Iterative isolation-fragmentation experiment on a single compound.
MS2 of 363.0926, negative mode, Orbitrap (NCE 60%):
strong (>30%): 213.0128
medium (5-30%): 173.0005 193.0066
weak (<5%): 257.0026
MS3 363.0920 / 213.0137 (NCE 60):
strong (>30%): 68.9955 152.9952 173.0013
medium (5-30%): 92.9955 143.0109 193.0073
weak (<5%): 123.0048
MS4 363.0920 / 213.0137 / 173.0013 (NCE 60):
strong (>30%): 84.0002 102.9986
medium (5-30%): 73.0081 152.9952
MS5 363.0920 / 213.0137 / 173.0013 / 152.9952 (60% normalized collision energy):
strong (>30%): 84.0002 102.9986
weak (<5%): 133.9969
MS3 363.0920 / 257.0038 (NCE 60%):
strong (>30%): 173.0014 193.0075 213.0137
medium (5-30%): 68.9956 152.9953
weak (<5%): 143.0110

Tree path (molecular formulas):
C16H13F6N2O-, minus C8H10N2O gives C8H3F6-, minus F2H2 gives C8HF4-
What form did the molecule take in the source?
[M-H]-
What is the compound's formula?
C16H14F6N2O
Deduced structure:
N(CCCn1cccc1)C(=O)c1cc(C(F)(F)F)cc(C(F)(F)F)c1
